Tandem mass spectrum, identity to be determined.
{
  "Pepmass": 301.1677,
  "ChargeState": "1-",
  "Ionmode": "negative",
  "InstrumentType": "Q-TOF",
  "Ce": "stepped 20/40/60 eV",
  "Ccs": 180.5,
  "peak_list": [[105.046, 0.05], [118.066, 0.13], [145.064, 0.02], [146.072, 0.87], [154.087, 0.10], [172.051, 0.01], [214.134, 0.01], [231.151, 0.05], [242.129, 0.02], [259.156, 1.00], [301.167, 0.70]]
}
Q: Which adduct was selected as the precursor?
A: [M-H]-
Q: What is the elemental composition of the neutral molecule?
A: C16H22N4O2
Q: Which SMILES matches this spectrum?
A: CC(=O)NC(CC(C)C)C(=O)Nc1cc(C)c2cn[nH]c2c1
